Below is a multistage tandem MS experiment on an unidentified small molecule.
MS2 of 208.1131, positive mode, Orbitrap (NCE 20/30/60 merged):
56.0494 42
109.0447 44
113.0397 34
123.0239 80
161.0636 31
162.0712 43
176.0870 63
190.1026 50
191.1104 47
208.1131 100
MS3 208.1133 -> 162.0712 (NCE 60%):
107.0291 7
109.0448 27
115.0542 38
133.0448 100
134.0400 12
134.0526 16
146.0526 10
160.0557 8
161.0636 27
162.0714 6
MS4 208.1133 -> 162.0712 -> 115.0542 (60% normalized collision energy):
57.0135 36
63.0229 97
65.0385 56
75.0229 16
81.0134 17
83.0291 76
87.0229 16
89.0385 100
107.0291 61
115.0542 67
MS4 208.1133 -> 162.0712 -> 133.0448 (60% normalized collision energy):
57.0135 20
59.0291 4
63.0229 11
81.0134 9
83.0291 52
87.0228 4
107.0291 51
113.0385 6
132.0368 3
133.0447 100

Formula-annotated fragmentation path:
C12H15FNO+ -(C2H6O)-> C10H9FN+ -(CH2FN)-> C9H7+
C12H15FNO+ -(C2H6O)-> C10H9FN+ -(CH3N)-> C9H6F+
adduct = [M+H]+
formula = C12H14FNO
smiles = CCC(=NO)C(C)=Cc1ccc(F)cc1
